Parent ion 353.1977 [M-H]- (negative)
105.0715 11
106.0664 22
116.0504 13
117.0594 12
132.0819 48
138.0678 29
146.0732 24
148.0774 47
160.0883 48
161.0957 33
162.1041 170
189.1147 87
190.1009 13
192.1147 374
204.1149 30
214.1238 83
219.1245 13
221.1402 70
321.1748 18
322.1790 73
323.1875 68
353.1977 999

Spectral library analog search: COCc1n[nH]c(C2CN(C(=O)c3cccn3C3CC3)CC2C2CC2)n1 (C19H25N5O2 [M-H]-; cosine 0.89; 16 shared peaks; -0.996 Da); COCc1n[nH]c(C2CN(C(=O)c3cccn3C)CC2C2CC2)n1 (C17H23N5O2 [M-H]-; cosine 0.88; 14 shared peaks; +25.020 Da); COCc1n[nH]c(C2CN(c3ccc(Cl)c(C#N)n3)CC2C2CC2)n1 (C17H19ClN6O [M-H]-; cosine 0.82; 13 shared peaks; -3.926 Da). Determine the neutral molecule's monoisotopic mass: 354.2056. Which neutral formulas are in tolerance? C20H34OS2 (-0.4 ppm), C20H26N4O2 (-1.7 ppm), C12H27FN6O5 (+6.4 ppm); 37 CHNOPSFCl formulas within 10 ppm. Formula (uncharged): C20H26N4O2. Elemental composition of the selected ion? C20H25N4O2-. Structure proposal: COCc1n[nH]c(C2CN(C(=O)c3c(C)cccc3C)CC2C2CC2)n1. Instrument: Bruker timsTOF Pro 2. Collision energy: 40 eV. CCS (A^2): 201.8.
